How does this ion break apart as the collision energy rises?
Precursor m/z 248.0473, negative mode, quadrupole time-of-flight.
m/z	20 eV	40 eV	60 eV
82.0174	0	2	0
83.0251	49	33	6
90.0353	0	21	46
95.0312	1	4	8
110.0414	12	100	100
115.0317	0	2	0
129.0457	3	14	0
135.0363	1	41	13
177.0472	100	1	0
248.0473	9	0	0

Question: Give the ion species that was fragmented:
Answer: [M-H]-
Question: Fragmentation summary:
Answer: 135.0363 C7H4FN2-, 110.0414 C6H5FN-, 90.0353 C6H4N-, 83.0251 C3H3N2O-
Question: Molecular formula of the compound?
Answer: C11H8FN3O3
Question: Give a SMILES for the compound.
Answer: N(C(=O)C(=O)Nc1ccon1)c1cccc(F)c1
